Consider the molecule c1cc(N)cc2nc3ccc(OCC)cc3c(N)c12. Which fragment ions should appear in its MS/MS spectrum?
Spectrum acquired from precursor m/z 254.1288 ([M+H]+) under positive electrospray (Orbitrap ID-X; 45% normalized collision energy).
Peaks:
Product m/z,Intensity
226.0974,100.0
197.0945,45.8
254.1285,29.1
225.0896,26.3
198.1023,3.6
